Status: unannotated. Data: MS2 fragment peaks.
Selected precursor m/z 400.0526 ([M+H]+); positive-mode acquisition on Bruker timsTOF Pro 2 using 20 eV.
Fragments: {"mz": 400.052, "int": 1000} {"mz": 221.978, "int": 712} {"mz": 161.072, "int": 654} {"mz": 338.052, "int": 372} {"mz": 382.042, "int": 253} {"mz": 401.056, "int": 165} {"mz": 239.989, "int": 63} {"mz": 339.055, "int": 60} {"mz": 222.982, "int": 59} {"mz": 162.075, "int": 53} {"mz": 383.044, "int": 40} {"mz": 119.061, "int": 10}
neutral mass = 399.0444
precursor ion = C19H15ClN3O3S+
fragments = 338.052 C18H13ClN3S+, 221.978 C10H5ClNOS+, 161.072 C9H9N2O+
formula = C19H14ClN3O3S
rdbe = 14
groups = amide, carbamate, benzene ring, thiazole, aryl chloride
smiles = c1(N2CCOC2=O)ccccc1NC(=O)c1csc(-c2cccc(Cl)c2)n1
